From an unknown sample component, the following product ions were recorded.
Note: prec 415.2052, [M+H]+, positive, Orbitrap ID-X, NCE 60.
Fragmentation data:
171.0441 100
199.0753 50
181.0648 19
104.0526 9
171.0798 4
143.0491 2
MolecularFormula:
C23H30N2O3S
Connectivity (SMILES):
CCOc1ccc2ccccc2c1C(=O)NCC1(N2CCSCC2)CCOCC1
